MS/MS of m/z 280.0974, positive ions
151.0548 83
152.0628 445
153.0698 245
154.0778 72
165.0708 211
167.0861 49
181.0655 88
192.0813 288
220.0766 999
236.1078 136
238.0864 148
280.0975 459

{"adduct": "[M+H]+", "candidate_formulas": "C11H19Cl2N3O (-1.4 ppm), C17H13NO3 (+2.1 ppm), C11H15F2NO5 (-6.1 ppm), C9H18ClN5OS (-6.9 ppm), C10H10FN7O2 (+7.6 ppm); 30 CHNOPSFCl formulas within 10 ppm", "formula": "C17H13NO3", "precursor_ion": "C17H14NO3+", "groups": "carboxylic acid, benzene ring", "smiles": "Cc1onc(-c2ccc(-c3ccccc3)cc2)c1C(=O)O", "name": "3-{[1,1'-biphenyl]-4-yl}-5-methyl-1,2-oxazole-4-carboxylic acid", "instrument": "Bruker timsTOF Pro 2", "collision_energy": "stepped 20/40/60 eV", "ccs": "167.5"}
